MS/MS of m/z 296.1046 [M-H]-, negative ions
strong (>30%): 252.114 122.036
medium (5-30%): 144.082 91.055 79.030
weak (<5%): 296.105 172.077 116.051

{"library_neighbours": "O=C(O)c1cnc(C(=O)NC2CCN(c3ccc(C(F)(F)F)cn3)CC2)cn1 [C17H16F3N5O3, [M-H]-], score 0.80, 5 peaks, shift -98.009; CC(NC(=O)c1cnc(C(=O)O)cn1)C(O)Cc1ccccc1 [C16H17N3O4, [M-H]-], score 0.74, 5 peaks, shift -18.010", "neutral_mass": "297.1113", "formula": "C16H15N3O3", "fragments": "252.114 C15H14N3O-, 144.082 C10H10N-, 122.036 C5H4N3O-, 91.055 C7H7-, 79.030 C4H3N2-", "neutral_losses": "CO2 (carbon dioxide) to 252.114", "smiles": "O=C(O)c1nccnc1C(=O)NC1CCCc2ccccc21", "name": "3-[(1,2,3,4-tetrahydronaphthalen-1-yl)carbamoyl]pyrazine-2-carboxylic acid", "instrument": "Bruker timsTOF Pro 2", "collision_energy": "stepped 20/40/60 eV", "ccs": "171.4"}
